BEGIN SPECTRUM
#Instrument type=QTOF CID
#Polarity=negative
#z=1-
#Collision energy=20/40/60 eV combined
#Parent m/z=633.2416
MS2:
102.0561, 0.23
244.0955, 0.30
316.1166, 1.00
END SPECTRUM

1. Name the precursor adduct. [2M-H]-
2. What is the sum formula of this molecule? C15H18F3NO3
3. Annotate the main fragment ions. 316.1166 C15H17F3NO3-; 244.0955 C12H13F3NO-; 102.0561 C4H8NO2-
4. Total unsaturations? 6
5. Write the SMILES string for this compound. CC(CC(=O)N(C)CCC(=O)O)c1cccc(C(F)(F)F)c1
